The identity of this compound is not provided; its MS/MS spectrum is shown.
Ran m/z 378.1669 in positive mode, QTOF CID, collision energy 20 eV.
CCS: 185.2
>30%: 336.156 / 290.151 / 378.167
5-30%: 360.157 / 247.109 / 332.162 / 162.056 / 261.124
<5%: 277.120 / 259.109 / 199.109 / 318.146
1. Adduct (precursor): [M+H]+
2. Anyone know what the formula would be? C18H23N3O6
3. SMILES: CNC(=O)c1cccc(C(=O)N2CCOC(CN(CC(=O)O)C(C)=O)C2)c1
4. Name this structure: 2-[N-({4-[3-(methylcarbamoyl)benzoyl]morpholin-2-yl}methyl)acetamido]acetic acid
